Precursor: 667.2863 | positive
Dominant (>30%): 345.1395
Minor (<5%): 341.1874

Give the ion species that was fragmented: [2M+Na]+
Molecular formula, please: C17H20F2N2O2
Instrument: Bruker timsTOF Pro 2
Which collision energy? 40 eV
CCS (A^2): 248.3
